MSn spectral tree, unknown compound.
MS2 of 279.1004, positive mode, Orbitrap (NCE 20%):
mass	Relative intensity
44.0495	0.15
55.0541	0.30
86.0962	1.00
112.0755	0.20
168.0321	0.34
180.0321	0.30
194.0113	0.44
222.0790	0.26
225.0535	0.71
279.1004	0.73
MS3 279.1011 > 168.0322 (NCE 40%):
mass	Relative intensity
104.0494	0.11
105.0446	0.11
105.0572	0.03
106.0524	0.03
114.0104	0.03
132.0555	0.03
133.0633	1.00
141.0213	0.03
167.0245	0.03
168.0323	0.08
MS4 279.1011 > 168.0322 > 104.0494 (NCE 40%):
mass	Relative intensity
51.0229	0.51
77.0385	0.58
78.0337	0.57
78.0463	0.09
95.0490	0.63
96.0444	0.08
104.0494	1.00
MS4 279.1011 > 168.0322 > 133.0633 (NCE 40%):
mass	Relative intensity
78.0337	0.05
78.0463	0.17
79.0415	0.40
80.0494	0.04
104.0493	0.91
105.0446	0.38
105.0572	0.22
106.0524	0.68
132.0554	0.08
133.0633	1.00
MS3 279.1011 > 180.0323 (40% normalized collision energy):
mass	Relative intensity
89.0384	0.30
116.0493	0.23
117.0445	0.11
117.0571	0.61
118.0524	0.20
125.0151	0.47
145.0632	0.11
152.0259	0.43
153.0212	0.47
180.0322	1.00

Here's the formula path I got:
C13H16ClN4O+ -(C6H9NO)-> C7H7ClN3+ -(Cl)-> C7H7N3+
adduct	[M+H]+
formula	C13H15ClN4O
smiles	CN(CC1CC1)C(=O)Nc1ccc(Cl)c2cn[nH]c12
